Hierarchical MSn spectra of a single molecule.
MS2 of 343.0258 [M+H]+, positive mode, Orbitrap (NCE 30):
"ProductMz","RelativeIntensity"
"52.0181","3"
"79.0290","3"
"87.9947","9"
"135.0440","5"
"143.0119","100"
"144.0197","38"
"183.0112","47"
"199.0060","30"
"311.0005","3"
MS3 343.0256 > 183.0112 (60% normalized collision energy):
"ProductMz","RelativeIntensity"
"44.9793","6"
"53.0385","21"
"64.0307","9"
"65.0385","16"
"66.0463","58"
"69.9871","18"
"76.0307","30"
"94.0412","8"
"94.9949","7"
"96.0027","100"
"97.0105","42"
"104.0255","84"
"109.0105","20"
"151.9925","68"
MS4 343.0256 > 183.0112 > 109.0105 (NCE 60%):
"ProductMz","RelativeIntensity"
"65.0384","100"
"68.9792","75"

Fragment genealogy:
C12H12ClN4O4S+ -(C4H5ClN4O)-> C8H7O3S+
- Proposed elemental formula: C12H11ClN4O4S
- Molecular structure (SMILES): COC(=O)c1ccccc1S(=O)(=O)NNc1ccc(Cl)nn1
